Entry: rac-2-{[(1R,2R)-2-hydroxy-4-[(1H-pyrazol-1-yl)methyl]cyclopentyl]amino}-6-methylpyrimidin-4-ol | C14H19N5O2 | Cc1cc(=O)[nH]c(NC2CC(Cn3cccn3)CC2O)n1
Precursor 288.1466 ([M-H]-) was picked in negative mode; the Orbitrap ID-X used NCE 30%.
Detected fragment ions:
+++ 30-100% | 288.147 [C14H18N5O2-]	124.051 [C5H6N3O-]	67.030 [C3H3N2-]	41.998 [CNO-]
++ 5-30% | 270.136 [C14H16N5O-]	220.109 [C11H14N3O2-]	205.109	202.098 [C11H12N3O-]	136.051 [C6H6N3O-]	81.045 [C4H5N2-]
+ 0-5% | 286.130	268.120	192.114 [C10H14N3O-]	109.040 [C5H5N2O-]
